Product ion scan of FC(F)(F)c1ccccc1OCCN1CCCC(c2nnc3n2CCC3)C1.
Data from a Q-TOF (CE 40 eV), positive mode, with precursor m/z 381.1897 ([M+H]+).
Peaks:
**dominant** 164.1187 [C9H14N3+], 176.1191, 219.1617, 232.0949 [C11H13F3NO+], 381.1901 [C19H24F3N4O+]
**intermediate** 136.0875 [C7H10N3+], 162.1033, 361.1838 [C19H23F2N4O+]
Collision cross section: 183.1
